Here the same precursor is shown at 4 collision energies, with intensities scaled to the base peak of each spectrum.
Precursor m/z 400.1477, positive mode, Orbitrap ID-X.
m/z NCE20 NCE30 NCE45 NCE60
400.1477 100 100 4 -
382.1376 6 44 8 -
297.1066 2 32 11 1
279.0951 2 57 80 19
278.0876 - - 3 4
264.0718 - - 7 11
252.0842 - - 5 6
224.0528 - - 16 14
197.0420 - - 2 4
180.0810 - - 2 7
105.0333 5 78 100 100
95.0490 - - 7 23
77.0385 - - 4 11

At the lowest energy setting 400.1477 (C24H22N3OS+) is the base peak; at the highest, 105.0333 (C7H5O+) is.
- What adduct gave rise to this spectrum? [M+H]+
- Formula: C24H21N3OS
- Compound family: Benzenoids > Benzene and substituted derivatives > Benzoic acids and derivatives
- SMILES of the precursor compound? CCc1nc(-c2cccc(C)c2)c(-c2ccnc(NC(=O)c3ccccc3)c2)s1
